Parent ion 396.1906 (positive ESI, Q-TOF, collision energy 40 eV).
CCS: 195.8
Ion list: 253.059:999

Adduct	[M+H]+
Candidate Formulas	C22H25N3O4 (-3.0 ppm), C20H24F3N3O2 (+3.2 ppm), C16H30ClF4NO3 (-4.3 ppm), C12H28F3N5O4S (+4.8 ppm), C12H26ClN9O4 (+9.4 ppm); 86 CHNOPSFCl formulas within 10 ppm
Formula	C20H24F3N3O2
Fragments	253.059 C12H8F3N2O+
Smiles	CCCOC1CCCN(C(=O)c2cnn(-c3cccc(C(F)(F)F)c3)c2C)C1
